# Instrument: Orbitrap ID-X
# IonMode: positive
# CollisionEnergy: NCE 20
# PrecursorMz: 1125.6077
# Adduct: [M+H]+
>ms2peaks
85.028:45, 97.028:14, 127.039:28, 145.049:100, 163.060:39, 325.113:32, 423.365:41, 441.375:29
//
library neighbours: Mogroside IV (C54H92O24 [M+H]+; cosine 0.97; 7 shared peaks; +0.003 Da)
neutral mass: 1124.5979
formula: C54H92O24
fragments: 163.060 C6H11O5+; 145.049 C6H9O4+; 85.028 C4H5O2+
rdbe: 9
np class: Terpenoids > Triterpenoids > Cucurbitane triterpenoids
smiles: CC(CCC(OC1OC(COC2OC(CO)C(O)C(O)C2O)C(O)C(O)C1O)C(C)(C)O)C1CCC2(C)C3CC=C4C(CCC(OC5OC(COC6OC(CO)C(O)C(O)C6O)C(O)C(O)C5O)C4(C)C)C3(C)C(O)CC12C
name: Mogroside IV-A
main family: Cucurbitaceae
